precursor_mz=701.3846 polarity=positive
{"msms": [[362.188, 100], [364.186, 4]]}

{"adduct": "[2M+Na]+", "formula": "C17H29N3O2S", "instrument": "Bruker timsTOF Pro 2", "collision_energy": "20 eV", "ccs": "269.6"}
